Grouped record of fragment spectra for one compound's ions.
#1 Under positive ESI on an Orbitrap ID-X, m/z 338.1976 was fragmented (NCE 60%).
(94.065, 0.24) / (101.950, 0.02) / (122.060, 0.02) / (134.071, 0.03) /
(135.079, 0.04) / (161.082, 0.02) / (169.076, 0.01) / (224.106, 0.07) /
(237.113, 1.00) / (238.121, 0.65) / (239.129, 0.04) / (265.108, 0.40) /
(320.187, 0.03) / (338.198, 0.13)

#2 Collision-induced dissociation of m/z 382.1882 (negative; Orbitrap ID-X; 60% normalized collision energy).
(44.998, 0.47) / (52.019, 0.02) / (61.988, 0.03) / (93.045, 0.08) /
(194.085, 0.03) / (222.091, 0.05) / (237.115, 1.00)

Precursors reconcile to 337.1903 from 338.1976 as [M+H]+, 337.1900 from 382.1882 as [M+HCOO]-.
FORMULA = C19H23N5O
FRAGMENTS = from the [M+HCOO]- precursor, 237.115 C14H13N4-, 222.091 C13H10N4-
NAME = N-BUTYL-2-{5,7-DIMETHYL-2-PHENYL-[1,2,4]TRIAZOLO[1,5-A]PYRIMIDIN-6-YL}ACETAMIDE
SMILES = CCCCNC(=O)Cc1c(C)nc2nc(-c3ccccc3)nn2c1C
